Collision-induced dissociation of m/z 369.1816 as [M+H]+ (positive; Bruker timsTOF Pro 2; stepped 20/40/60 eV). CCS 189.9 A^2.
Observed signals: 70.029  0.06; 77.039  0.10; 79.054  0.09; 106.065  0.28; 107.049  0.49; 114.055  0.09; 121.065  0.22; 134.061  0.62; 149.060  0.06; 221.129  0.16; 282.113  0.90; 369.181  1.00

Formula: C21H24N2O4
Smiles: Cc1c(NC(=O)CCc2ccccc2O)cccc1C(=O)N1CCOCC1
